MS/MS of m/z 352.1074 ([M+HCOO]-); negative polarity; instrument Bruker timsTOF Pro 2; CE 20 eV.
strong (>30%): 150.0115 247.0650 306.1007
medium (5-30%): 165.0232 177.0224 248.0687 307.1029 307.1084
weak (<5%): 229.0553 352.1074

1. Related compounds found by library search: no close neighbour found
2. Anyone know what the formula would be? C15H18ClN3O2
3. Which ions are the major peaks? 307.1084 C15H18ClN3O2-, 306.1007 C15H17ClN3O2-, 247.0650 C13H12ClN2O-, 177.0224 C9H6ClN2-, 150.0115 C8H5ClN-
4. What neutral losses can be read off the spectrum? CH2O2 (formic acid from the adduct) to 306.1007
5. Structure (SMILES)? N#Cc1cc(Cl)ccc1CN1CCCC(O)(CC(N)=O)C1
